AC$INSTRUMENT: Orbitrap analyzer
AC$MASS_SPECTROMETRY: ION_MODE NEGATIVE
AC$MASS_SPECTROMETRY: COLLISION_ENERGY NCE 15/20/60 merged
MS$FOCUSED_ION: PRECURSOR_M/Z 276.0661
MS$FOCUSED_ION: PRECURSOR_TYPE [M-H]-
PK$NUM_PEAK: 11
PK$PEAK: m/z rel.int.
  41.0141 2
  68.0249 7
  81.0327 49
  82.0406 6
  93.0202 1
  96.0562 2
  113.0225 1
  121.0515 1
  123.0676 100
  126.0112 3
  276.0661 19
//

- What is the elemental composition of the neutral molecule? C12H12ClN5O
- Structure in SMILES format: O=C(Nc1ccccc1Cl)N1CCn2cnnc2C1
